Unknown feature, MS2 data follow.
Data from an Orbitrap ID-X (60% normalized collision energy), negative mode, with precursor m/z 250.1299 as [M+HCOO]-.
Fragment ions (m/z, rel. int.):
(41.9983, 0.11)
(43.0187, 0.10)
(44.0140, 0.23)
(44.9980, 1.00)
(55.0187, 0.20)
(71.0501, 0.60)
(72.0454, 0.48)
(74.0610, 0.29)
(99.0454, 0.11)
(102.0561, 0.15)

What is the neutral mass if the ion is [M+HCOO]-? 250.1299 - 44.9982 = 205.1317 Da.
Candidate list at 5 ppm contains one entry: C9H19NO4 (+1.4 ppm, RDBE 1).
Product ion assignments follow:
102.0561 C4H8NO2-, loss of C6H12O4
99.0454 C5H7O2-, loss of C5H13NO4
74.0610 C3H8NO-, loss of C7H12O5
72.0454 C3H6NO-, loss of C7H14O5
71.0501 C4H7O-, loss of C6H13NO5
55.0187 C3H3O-, loss of C7H17NO5
44.0140 CH2NO-, loss of C9H18O5
43.0187 C2H3O-, loss of C8H17NO5
41.9983 CNO-, loss of C9H20O5; cyanate
Rough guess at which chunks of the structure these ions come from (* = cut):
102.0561 *C(=O)NCCCO
99.0454 *C(=O)C(O)C(*)(C)C
74.0610 *NCCCO
72.0454 *NCCCO
The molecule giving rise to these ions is C(O)C(C)(C)C(O)C(=O)NCCCO (C9H19NO4).
How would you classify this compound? Lipids and lipid-like molecules > Fatty Acyls > Fatty amides
